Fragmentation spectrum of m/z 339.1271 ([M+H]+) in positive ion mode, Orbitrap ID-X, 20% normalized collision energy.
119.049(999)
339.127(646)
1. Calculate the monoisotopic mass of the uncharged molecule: 338.1201
2. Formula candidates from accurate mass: C18H18N4OS (-0.9 ppm), C15H16F2N4O3 (+2.3 ppm), C11H21F3O8 (+2.9 ppm); 34 CHNOPSFCl formulas within 5 ppm
3. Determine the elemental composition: C18H18N4OS
4. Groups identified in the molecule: amide, benzene ring, thiophene, pyrimidine
5. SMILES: Cc1ccccc1C(=O)NNc1ncnc2sc3c(c12)CCCC3
